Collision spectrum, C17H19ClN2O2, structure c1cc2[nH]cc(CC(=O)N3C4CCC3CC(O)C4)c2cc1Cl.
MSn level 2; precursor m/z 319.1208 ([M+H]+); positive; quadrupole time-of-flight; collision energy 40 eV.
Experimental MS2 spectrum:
(319.1192;2), (165.0360;2), (164.0271;100)
(128.1074;36), (93.0703;18), (91.0550;7)
CCS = 176.0
